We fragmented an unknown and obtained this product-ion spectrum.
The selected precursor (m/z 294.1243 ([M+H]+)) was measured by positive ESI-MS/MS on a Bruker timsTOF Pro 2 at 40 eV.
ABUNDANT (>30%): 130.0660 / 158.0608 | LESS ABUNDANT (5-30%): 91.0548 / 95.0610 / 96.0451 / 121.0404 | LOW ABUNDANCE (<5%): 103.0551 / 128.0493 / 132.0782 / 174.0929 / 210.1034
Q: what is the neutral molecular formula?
C17H15N3O2
SMILES:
Cc1ccccc1-c1noc(C)c1C(=O)Nc1ccncc1
